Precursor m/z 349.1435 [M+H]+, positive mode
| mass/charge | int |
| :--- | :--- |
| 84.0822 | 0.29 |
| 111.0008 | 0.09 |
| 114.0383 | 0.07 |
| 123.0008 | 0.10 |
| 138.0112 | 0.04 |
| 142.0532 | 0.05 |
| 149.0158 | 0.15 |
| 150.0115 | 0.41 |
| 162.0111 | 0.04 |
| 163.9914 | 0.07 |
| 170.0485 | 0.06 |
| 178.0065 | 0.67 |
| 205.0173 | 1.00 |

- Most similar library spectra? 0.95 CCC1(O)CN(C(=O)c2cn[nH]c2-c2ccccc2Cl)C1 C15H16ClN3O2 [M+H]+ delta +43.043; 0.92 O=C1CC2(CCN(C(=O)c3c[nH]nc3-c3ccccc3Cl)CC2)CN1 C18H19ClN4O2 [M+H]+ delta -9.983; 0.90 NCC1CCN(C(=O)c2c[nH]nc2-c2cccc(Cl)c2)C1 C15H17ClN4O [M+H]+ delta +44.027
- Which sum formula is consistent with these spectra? C17H21ClN4O2
- Give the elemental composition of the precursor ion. C17H22ClN4O2+
- MS2 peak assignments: 205.0173 C10H6ClN2O+, 111.0008 C6H4Cl+, 84.0822 C5H10N+
- 2D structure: Clc1ccccc1-c1n[nH]cc1C(=O)N1CCCC(NCCO)C1
- Instrument: Bruker timsTOF Pro 2
- Which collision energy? 60 eV
- CCS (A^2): 177.2
